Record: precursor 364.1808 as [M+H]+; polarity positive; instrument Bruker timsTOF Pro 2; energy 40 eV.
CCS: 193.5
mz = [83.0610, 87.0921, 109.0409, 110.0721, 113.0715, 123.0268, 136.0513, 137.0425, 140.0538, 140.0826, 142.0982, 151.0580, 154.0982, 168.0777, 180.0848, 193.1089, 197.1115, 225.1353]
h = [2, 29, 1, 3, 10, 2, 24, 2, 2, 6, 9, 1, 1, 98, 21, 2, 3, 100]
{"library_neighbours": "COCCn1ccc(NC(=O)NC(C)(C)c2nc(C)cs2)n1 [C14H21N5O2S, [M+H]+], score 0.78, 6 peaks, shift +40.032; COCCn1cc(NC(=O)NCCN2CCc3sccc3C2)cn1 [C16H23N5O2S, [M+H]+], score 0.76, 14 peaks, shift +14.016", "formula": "C17H25N5O2S", "groups": "methoxy; tertiary amine; urea; thiophene; pyrazole", "smiles": "O=C(NCC(C)N1CCc2sccc2C1)Nc1cnn(CCOC)c1", "name": "3-[1-(2-methoxyethyl)-1H-pyrazol-4-yl]-1-(2-{4H,5H,6H,7H-thieno[3,2-c]pyridin-5-yl}propyl)urea"}
